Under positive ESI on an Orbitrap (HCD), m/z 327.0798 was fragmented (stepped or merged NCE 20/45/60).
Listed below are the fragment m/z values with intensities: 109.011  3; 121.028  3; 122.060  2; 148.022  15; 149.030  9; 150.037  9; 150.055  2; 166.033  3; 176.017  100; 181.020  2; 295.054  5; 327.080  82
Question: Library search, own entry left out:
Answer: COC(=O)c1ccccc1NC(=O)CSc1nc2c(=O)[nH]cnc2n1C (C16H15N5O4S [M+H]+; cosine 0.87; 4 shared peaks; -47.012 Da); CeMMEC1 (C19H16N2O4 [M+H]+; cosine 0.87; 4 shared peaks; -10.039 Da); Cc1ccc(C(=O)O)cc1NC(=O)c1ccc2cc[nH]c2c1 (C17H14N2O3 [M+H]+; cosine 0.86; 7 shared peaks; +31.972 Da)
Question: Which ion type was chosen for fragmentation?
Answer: [M+H]+
Question: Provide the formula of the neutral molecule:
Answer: C17H14N2O3S
Question: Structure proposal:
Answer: COC(=O)c1ccc(NC(=O)c2ccc3nc(C)sc3c2)cc1
